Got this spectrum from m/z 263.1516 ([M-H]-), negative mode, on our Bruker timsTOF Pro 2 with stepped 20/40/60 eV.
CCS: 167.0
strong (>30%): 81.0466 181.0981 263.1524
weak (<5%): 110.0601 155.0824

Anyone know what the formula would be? C13H20N4O2. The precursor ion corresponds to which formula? C13H19N4O2-. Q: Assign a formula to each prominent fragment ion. 181.0981 C9H13N2O2-, 81.0466 C4H5N2-. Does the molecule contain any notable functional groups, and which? amide; lactam; pyrazole. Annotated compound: (2S,4S)-4-methyl-N-[2-(4-methyl-1H-pyrazol-1-yl)ethyl]-6-oxopiperidine-2-carboxamide. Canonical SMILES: Cc1cnn(CCNC(=O)C2CC(C)CC(=O)N2)c1.
